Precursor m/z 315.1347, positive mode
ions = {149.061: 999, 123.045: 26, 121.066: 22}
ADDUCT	[M+H]+
NEUTRAL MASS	314.1267
FORMULA	C17H18N2O4
PRECURSOR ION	C17H19N2O4+
FRAGMENTS	149.061 C9H9O2+
SMILES	c1(NCc2ccc3c(c2)OCCO3)ccc(C(=O)OCC)nc1
INSTRUMENT	Bruker timsTOF Pro 2
COLLISION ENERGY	40 eV
CCS	179.9
